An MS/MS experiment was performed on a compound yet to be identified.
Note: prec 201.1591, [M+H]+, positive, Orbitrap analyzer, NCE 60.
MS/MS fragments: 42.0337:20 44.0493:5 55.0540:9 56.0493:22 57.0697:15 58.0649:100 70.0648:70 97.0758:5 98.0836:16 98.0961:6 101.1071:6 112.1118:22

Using [M+H]+, the arithmetic 201.1591 - 1.0073 gives 200.1518 Da for M.
Within 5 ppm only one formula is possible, C10H20N2O2, with an error of -3.3 ppm and RDBE 2.
Peak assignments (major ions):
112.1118 C7H14N+, loss of C3H7NO2
101.1071 C5H13N2+, loss of C5H8O2
98.0836 C5H10N2+, loss of C5H11O2
70.0648 C4H8N+, loss of C6H13NO2
58.0649 C3H8N+, loss of C7H13NO2
57.0697 C4H9+, loss of C6H12N2O2; butyl cation
56.0493 C3H6N+, loss of C7H15NO2
55.0540 C4H7+, loss of C6H14N2O2
42.0337 C2H4N+, loss of C8H17NO2
Fragment-to-structure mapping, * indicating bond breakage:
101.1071 *N1CCN(C)CC1
98.0836 *N1CCN(C)CC1
57.0697 *C(*)C(C)C
55.0540 *C(*)C(C)C
The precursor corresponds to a C10H20N2O2 species with structure CC(C)C(C(=O)O)N1CCN(C)CC1.
